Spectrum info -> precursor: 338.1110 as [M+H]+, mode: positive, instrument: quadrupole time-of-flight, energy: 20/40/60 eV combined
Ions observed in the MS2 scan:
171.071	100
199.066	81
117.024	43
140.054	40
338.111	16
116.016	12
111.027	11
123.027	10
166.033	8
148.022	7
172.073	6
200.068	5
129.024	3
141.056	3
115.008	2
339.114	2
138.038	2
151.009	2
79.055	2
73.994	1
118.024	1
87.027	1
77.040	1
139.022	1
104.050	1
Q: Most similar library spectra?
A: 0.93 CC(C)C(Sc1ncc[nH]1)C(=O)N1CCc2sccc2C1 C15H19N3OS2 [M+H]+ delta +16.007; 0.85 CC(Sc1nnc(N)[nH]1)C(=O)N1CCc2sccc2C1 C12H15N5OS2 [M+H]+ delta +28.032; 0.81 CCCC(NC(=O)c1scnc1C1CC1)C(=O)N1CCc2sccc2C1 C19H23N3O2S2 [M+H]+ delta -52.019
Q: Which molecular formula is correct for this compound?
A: C14H19N5OS2
Q: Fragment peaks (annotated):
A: 199.066 C7H11N4OS+, 171.071 C6H11N4S+, 117.024 C2H5N4S+
Q: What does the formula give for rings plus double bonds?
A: 8
Q: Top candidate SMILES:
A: CC(C)C(Sc1nnc(N)[nH]1)C(=O)N1CCc2sccc2C1
